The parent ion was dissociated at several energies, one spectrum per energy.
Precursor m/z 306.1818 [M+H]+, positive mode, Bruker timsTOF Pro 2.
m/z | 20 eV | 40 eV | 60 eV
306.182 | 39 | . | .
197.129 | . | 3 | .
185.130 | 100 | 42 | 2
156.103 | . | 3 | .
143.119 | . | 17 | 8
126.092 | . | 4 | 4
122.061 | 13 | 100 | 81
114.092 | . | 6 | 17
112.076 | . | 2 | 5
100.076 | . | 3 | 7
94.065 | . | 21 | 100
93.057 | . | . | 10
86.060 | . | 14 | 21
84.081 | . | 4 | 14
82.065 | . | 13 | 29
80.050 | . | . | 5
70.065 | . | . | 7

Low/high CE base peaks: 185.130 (C9H17N2O2+) / 94.065 (C6H8N+).
Identify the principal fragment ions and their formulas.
185.130 C9H17N2O2+; 143.119 C7H15N2O+; 122.061 C7H8NO+; 114.092 C6H12NO+; 94.065 C6H8N+; 93.057 C6H7N+; 86.060 C4H8NO+; 84.081 C5H10N+
Molecular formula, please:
C16H23N3O3
Structure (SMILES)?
C12CCN(Cc3nc(C)ccc3O)CC1N(C(C)=O)CCO2
